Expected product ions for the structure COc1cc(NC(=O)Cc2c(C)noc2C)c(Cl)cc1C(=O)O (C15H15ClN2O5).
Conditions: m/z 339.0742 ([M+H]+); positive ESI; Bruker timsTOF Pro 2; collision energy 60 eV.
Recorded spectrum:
ABUNDANT: 90.034,113.003,140.974,140.998,168.993,184.016 | LESS ABUNDANT: 126.011
